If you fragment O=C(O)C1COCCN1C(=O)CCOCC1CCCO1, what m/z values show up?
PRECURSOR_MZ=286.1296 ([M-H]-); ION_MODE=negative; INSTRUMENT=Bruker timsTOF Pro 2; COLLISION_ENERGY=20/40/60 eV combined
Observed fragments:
STRONG [over 30%]: m/z 286.131 [C13H20NO6-] / 173.082 [C8H13O4-] / 130.051 [C5H8NO3-] / 71.015 [C3H3O2-]
MEDIUM [5 to 30%]: m/z 184.062 [C8H10NO4-] / 140.072 [C7H10NO2-] / 101.061 [C5H9O2-] / 83.051 [C5H7O-]
